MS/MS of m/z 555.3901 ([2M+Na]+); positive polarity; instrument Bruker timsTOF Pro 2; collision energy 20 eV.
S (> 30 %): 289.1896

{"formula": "C15H26N2O2", "precursor_ion": "C30H52N4NaO4+"}
